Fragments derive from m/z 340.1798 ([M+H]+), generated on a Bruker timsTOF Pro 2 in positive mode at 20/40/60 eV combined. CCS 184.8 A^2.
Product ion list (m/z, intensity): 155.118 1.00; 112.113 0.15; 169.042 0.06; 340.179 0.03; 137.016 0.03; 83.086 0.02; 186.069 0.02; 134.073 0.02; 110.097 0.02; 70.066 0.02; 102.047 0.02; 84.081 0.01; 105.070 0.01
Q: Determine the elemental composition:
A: C17H26ClN3O2
Q: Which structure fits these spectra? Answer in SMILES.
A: COCC(NC(=O)NCC1(C)CCNCC1)c1ccc(Cl)cc1
Q: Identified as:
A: 1-[1-(4-chlorophenyl)-2-methoxyethyl]-3-[(4-methylpiperidin-4-yl)methyl]urea
